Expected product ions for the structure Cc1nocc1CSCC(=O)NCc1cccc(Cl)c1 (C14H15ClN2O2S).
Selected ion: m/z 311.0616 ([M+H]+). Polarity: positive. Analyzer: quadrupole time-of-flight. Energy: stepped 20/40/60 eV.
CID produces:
Large:
96.0451 [C5H6NO+]
Medium:
68.0503 [C4H6N+] / 125.0157 [C7H6Cl+] / 311.0625 [C14H16ClN2O2S+]
Small:
142.0426 [C7H9ClN+]
